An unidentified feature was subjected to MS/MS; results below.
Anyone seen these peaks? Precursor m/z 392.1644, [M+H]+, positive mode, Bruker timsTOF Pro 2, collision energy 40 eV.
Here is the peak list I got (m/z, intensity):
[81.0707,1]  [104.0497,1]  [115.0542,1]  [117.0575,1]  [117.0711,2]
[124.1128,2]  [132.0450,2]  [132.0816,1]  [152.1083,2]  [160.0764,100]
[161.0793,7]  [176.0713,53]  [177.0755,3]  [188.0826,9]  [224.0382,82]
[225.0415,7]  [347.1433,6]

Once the [M+H]+ adduct is accounted for, M = 392.1644 - 1.0073 = 391.1571 Da.
Accurate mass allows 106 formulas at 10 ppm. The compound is C19H25N3O4S (+1.4 ppm, 9 rings plus double bonds).
Explained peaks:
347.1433 C18H23N2O3S+, loss of formamide (or NH3 + CO) (CH3NO)
224.0382 C10H10NO3S+, loss of C9H16N2O
160.0764 C10H10NO+, loss of C9H16N2O3S
Substructures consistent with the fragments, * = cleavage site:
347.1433 *C1CC2CCCCC2N1S(=O)(=O)c1ccc(N2CCCC2=O)cc1
224.0382 *S(=O)(=O)c1ccc(N2CCCC2=O)cc1
160.0764 *c1ccc(N2CCCC2=O)cc1
Structure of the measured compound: 1-[4-(2-oxopyrrolidin-1-yl)benzenesulfonyl]-octahydro-1H-indole-2-carboxamide, C19H25N3O4S, NC(=O)C1CC2CCCCC2N1S(=O)(=O)c1ccc(N2CCCC2=O)cc1.
